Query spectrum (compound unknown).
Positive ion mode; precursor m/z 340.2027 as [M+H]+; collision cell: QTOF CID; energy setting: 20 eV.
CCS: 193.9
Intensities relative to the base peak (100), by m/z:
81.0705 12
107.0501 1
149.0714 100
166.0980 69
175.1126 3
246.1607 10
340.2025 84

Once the [M+H]+ adduct is accounted for, M = 340.2027 - 1.0073 = 339.1954 Da.
Accurate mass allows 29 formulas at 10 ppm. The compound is C20H25N3O2 (+2.2 ppm, 10 rings plus double bonds).
Product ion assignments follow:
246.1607 C14H20N3O+, loss of C6H6O
175.1126 C12H15O+, loss of C8H11N3O
166.0980 C8H12N3O+, loss of C12H14O
149.0714 C8H9N2O+, loss of C12H17NO
81.0705 C6H9+, loss of C14H17N3O2
Cleaved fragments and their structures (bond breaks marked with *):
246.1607 *C1CCC(NC(=O)c2cc3n(n2)CCCC3)CC1
175.1126 *C1CCC(Oc2ccccc2)CC1
166.0980 *NC(=O)c1cc2n(n1)CCCC2
149.0714 *C(=O)c1cc2n(n1)CCCC2
Conclusion: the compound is O=C(NC1CCC(Oc2ccccc2)CC1)c1cc2n(n1)CCCC2, formula C20H25N3O2.
